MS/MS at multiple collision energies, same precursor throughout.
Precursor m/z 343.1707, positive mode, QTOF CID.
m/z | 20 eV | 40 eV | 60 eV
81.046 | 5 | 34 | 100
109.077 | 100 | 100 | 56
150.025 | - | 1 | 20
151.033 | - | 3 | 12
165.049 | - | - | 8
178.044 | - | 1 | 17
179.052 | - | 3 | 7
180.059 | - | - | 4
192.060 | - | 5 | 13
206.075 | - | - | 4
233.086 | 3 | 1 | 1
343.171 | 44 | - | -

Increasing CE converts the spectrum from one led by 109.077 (C6H9N2+) to one led by 81.046 (C4H5N2+).
{"adduct": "[M+H]+", "fragments": "192.060 C9H10N3S+, 178.044 C8H8N3S+, 151.033 C7H7N2S+, 150.025 C7H6N2S+, 109.077 C6H9N2+, 81.046 C4H5N2+", "formula": "C17H22N6S", "smiles": "CCn1cc(CN2CCN(c3ncnc4sc(C)cc34)CC2)cn1"}
